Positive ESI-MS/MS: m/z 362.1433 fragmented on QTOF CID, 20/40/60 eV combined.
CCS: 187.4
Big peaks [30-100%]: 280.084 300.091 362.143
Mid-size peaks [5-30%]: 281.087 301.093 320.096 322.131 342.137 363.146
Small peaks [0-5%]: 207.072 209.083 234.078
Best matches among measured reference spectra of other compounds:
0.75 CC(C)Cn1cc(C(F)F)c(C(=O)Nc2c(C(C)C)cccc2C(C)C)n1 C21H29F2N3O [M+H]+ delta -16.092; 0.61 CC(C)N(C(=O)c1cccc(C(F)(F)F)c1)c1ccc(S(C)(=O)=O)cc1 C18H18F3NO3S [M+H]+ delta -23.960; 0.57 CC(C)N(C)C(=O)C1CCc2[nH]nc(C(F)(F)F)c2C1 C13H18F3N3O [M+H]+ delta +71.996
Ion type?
[M+H]+
Formula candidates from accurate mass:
C17H17F2N5O2 (+2.7 ppm), C10H28N5O3PS2 (-3.0 ppm), C11H20ClN9O3 (-4.8 ppm), C12H23F3N3O4P (-5.0 ppm); 78 CHNOPSFCl formulas within 10 ppm
Determine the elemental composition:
C17H17F2N5O2
Main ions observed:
342.137 C17H17FN5O2+, 322.131 C17H16N5O2+, 320.096 C14H12F2N5O2+, 300.091 C14H11FN5O2+, 280.084 C14H10N5O2+
Annotation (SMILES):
CC(C)n1ncc2c(C(=O)O)cc(C=Cc3cn(C)nc3C(F)F)nc21
